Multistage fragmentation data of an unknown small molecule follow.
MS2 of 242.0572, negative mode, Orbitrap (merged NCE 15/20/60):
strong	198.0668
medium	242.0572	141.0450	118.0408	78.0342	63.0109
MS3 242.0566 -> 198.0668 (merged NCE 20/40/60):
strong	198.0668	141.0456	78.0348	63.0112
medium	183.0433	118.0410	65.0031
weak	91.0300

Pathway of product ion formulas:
C12H8N3O3- -(CO2)-> C11H8N3O-
What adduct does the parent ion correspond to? [M-H]-. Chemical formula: C12H9N3O3. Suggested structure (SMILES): Cn1c(C(=O)O)cc2c(=O)n3ccccc3nc21.
